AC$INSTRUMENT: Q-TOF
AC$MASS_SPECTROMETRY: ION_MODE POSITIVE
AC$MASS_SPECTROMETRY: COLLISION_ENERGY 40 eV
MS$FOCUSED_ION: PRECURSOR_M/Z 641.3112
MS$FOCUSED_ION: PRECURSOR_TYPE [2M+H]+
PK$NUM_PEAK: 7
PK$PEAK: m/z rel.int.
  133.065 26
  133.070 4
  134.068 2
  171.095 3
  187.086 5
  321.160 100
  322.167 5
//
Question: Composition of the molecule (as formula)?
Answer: C20H20N2O2
Question: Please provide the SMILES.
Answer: CCc1ccc(C(=O)N2CCC3(C2)C(=O)Nc2ccccc23)cc1
